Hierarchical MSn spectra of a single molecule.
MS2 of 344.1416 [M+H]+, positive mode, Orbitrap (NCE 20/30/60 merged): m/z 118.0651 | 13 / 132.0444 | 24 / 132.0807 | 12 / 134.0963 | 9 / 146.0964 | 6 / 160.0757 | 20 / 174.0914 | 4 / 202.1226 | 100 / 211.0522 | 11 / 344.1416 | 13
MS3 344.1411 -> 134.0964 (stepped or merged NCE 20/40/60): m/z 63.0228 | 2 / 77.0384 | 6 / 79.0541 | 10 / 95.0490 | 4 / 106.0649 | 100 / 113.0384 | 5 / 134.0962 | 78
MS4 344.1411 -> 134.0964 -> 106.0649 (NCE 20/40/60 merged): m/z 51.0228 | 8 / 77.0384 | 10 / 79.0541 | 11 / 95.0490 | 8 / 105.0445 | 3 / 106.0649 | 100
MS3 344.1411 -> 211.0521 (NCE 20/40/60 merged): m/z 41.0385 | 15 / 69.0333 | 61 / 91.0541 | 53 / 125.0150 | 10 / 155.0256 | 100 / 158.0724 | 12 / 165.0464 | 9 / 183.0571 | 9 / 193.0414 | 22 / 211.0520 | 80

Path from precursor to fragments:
C20H23ClNO2+ -(C11H11ClO2)-> C9H12N+ -(C2H4)-> C7H8N+
C20H23ClNO2+ -(C9H11N)-> C11H12ClO2+
Neutral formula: C20H22ClNO2
Compound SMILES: Cc1cc(Cl)ccc1OCCCC(=O)N1CCCc2ccccc21
